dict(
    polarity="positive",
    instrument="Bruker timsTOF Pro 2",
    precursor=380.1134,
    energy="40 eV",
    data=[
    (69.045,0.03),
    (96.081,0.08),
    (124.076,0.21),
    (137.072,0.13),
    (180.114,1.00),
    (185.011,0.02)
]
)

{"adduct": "[M+H]+", "precursor_ion": "C16H19ClN5O4+", "formula": "C16H18ClN5O4", "smiles": "Cc1noc(C2CCCN(CC(=O)Nc3ccc(Cl)cc3[N+](=O)[O-])C2)n1"}
